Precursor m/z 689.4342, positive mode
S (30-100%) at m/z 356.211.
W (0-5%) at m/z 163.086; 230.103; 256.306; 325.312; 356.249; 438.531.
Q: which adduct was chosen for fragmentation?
[2M+Na]+
Predicted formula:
C19H28FN3O
Give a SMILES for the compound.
CNCC1CCCN(C(=O)C2CCCN2Cc2ccc(F)cc2)C1
MS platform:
Bruker timsTOF Pro 2
Energy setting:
60 eV
Collision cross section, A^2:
254.9
